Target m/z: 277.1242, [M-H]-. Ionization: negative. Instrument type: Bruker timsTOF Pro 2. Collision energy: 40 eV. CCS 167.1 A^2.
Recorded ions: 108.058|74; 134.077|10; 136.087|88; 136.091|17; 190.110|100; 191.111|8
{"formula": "C12H18N6S", "smiles": "CCc1nsc(NCCc2nnc3n2CCCC3)n1", "name": "3-ethyl-N-(2-{5H,6H,7H,8H-[1,2,4]triazolo[4,3-a]pyridin-3-yl}ethyl)-1,2,4-thiadiazol-5-amine"}
